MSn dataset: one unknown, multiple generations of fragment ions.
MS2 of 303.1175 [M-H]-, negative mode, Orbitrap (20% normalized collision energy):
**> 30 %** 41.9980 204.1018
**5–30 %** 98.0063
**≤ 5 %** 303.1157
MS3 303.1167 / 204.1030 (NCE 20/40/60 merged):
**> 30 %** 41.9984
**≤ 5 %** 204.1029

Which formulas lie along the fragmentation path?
C16H19N2O2S-, minus C4H5NS gives C12H14NO2-
Q: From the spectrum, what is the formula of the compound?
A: C16H20N2O2S
Q: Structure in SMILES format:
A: CC(O)(CCc1ccccc1)CNC(=O)Nc1cccs1
